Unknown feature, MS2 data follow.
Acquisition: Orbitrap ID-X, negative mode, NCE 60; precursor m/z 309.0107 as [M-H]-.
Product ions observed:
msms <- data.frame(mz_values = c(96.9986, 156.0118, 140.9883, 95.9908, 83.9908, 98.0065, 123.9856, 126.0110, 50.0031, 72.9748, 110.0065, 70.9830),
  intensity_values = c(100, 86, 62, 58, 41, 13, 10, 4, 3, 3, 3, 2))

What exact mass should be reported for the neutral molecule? 310.0179
What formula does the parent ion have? C13H10ClN2O3S-
Interpreted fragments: 156.0118 C6H6NO2S-; 96.9986 C4H3NS-; 95.9908 C4H2NS-
How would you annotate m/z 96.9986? C4H3NS-
Neutral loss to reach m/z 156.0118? C7H4ClNO
Neutral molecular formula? C13H11ClN2O3S
DBE: 9
Which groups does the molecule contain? ester; methoxy; urea; benzene ring; thiophene; aryl chloride
Predicted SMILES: c1cc(Cl)ccc1NC(=O)Nc1ccsc1C(=O)OC
Compound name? methyl 3-{[(4-chloroanilino)carbonyl]amino}-2-thiophenecarboxylate
